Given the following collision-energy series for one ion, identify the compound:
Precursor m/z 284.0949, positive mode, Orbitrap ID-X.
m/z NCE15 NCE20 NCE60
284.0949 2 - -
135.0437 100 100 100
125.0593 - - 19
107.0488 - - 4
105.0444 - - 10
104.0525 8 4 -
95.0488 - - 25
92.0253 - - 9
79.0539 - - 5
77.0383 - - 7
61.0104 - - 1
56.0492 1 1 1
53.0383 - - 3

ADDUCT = [M+H]+
FRAGMENTS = 135.0437 C8H7O2+, 95.0488 C6H7O+
FORMULA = C13H17NO4S
SMILES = COc1ccc(C(=O)NC(CCSC)C(=O)O)cc1
